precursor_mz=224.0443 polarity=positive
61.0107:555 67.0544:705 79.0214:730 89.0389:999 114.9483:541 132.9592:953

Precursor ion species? [M+Na]+. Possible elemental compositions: C7H8FN3O3 (+0.5 ppm), C4H13Cl2N5 (+1.4 ppm), C5H10F3N3S (+1.6 ppm); 5 CHNOPSFCl formulas within 5 ppm. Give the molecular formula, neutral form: C7H8FN3O3. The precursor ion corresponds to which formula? C7H8FN3NaO3+. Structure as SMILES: O=C(O)c1cn(C2COCC2F)nn1. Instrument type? Orbitrap ID-X. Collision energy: 60% (normalized).
